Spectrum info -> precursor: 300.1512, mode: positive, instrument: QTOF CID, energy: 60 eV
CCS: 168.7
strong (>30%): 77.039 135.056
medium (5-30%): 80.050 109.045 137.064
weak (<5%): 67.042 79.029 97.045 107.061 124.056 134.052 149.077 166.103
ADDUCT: [M+H]+
NEUTRAL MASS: 299.1434
FORMULA: C17H18FN3O
FRAGMENTS: 137.064 C8H8FN+, 135.056 C7H7N2O+, 109.045 C7H6F+, 80.050 C5H6N+, 77.039 C6H5+
DIAGNOSTIC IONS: 109.045 = fluorobenzyl; 77.039 = phenyl
RDBE: 10
SMILES: O=C(NC1(Cc2ccc(F)cc2)CC1)c1n[nH]c2c1CCC2
NAME: N-{1-[(4-fluorophenyl)methyl]cyclopropyl}-1H,4H,5H,6H-cyclopenta[c]pyrazole-3-carboxamide
